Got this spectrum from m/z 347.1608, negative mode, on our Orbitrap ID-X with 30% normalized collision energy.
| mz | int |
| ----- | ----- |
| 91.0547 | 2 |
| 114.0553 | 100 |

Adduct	[M-H]-
Neutral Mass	348.1685
Formula	C18H24N2O5
Class	Carboxylic acids and derivatives / Amino acids, peptides, and analogues
Name	Enalaprilat
Smiles	CC(NC(CCc1ccccc1)C(=O)O)C(=O)N1CCCC1C(=O)O
